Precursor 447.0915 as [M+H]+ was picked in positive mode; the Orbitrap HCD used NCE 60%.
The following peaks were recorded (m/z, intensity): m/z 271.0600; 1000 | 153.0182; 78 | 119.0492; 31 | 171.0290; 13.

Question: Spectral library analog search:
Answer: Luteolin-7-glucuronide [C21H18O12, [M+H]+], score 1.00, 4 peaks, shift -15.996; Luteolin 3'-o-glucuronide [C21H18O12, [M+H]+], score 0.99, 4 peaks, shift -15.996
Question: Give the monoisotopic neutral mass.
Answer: 446.0849
Question: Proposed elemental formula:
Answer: C21H18O11
Question: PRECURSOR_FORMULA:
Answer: C21H19O11+
Question: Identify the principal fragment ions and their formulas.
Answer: 271.0600 C15H11O5+; 153.0182 C7H5O4+; 119.0492 C8H7O+
Question: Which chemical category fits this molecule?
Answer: Flavonoids / Flavonoid glycosides
Question: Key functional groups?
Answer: carboxylic acid, phenol, alcohol, glycoside, benzene ring
Question: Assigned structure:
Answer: O=C(O)C1OC(Oc2cc(O)c3c(=O)cc(-c4ccc(O)cc4)oc3c2)C(O)C(O)C1O
Question: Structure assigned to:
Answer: apigenin-7-O-glucuronide
Question: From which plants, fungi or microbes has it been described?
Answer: Tanacetum parthenium, Scutellaria baicalensis, Scutellaria albida and 60 more
